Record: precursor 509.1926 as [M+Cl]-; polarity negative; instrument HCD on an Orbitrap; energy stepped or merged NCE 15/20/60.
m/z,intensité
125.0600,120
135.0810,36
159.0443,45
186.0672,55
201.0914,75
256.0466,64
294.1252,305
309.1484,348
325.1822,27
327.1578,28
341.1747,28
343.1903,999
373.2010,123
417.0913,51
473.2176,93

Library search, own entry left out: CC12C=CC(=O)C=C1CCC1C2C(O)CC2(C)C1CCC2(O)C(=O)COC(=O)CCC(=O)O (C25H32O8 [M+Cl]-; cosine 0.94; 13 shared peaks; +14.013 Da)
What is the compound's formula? C26H34O8
Ion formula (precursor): C26H34ClO8-
Assigned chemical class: Pregnane steroids
Detected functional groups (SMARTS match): carboxylic acid; ester; ketone; alcohol; steroid-type tetracycle
Structure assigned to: Methylprednisolone hemisuccinate
Annotated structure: CC1CC2C(C(O)CC3(C)C2CCC3(O)C(=O)COC(=O)CCC(=O)O)C2(C)C=CC(=O)C=C12
